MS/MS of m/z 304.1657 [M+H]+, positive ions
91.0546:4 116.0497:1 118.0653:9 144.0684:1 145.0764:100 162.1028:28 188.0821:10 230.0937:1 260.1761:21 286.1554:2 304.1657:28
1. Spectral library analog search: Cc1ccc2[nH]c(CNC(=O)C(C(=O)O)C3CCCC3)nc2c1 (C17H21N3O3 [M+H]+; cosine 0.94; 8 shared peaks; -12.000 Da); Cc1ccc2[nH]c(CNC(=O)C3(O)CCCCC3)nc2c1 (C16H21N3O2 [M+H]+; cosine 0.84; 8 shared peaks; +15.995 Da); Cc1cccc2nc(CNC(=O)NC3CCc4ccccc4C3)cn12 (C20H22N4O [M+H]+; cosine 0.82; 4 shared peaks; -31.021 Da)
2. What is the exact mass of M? 303.1583
3. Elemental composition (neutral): C16H21N3O3
4. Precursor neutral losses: CO2 (carbon dioxide) to 260.1761
5. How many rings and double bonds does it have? 8
6. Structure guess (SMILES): Cc1ccc2[nH]c(CNC(=O)C(C(=O)O)C(C)(C)C)nc2c1
7. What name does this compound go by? 3,3-dimethyl-2-{[(5-methyl-1H-1,3-benzodiazol-2-yl)methyl]carbamoyl}butanoic acid
8. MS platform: Bruker timsTOF Pro 2
9. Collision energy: 20/40/60 eV combined
10. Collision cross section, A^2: 176.5
